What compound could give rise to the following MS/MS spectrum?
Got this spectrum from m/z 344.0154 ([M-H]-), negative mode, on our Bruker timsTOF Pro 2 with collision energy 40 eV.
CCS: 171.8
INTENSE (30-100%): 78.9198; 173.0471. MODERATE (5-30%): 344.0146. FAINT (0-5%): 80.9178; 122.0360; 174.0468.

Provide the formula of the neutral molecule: C14H12BrN5O
What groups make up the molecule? amide; pyridine; aryl bromide
Structure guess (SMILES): Cc1nc2ccc(NC(=O)c3cncc(Br)c3C)cn2n1
